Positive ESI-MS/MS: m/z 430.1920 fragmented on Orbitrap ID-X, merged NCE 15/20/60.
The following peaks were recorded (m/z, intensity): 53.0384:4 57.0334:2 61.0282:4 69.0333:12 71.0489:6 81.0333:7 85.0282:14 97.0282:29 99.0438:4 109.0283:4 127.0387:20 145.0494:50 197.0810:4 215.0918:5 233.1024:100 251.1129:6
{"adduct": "[M+NH4]+", "candidate_formulas": "C16H28O12 (+0.2 ppm), C15H29ClF4N2O2S (+1.8 ppm), C19H26F5O2P (-2.1 ppm), C16H30FN2O5PS (-3.7 ppm), C14H24F3N6O3P (-4.3 ppm); 76 CHNOPSFCl formulas within 5 ppm", "formula": "C16H28O12", "class": "Organooxygen compounds / Carbohydrates and carbohydrate conjugates", "name": "alpha-D-Glucopyranoside, alpha-D-glucopyranosyl, 3-(2-methylpropanoate)", "smiles": "OCC1OC(OC2OC(CO)C(O)C(O)C2O)C(O)C(OC(=O)C(C)C)C1O"}
